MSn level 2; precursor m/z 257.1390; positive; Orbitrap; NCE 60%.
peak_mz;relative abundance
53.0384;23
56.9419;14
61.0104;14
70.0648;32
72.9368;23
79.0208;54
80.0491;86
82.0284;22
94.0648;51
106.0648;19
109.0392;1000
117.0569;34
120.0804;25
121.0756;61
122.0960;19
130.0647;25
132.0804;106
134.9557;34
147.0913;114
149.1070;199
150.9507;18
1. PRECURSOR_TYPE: [M+H]+
2. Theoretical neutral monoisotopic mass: 256.1324
3. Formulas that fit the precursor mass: C14H24S2 (-0.9 ppm), C13H20O5 (+2.5 ppm), C14H16N4O (-2.7 ppm), C7H13FN10 (+3.3 ppm); 8 CHNOPSFCl formulas within 5 ppm
4. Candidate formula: C14H16N4O
5. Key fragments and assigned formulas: 149.1070 C9H13N2+; 147.0913 C9H11N2+; 132.0804 C9H10N+; 109.0392 C5H5N2O+; 80.0491 C5H6N+
6. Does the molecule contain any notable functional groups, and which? amide, pyridine, pyrrolidine, pyrazole
7. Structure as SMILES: Cc1[nH]ncc1C(=O)N1CCCC1c1cccnc1
